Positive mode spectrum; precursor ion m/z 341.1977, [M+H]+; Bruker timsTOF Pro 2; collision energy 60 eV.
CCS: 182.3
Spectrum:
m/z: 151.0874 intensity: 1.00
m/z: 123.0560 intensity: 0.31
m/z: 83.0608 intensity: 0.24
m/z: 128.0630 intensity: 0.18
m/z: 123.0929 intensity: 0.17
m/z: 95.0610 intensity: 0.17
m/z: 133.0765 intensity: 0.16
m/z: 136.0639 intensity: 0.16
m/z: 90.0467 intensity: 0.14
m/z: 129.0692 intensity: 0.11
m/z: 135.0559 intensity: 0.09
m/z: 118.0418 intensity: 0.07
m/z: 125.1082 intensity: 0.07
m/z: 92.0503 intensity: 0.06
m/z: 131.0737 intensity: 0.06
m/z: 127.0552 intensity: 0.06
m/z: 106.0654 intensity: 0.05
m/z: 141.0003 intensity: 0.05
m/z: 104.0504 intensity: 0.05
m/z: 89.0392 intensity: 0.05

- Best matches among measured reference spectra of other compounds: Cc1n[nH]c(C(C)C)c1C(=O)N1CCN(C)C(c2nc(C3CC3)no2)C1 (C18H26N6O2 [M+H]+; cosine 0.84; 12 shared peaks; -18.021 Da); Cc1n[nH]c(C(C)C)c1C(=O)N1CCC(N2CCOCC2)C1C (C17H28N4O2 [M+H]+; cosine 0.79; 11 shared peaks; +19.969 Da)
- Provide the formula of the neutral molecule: C19H24N4O2
- Main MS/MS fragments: 151.0874 C8H11N2O+, 133.0765 C8H9N2+, 123.0929 C7H11N2+, 123.0560 C6H7N2O+, 83.0608 C4H7N2+
- Sum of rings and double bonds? 10
- Report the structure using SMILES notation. Cc1n[nH]c(C(C)C)c1C(=O)NCc1ccc(C(=O)NC2CC2)cc1
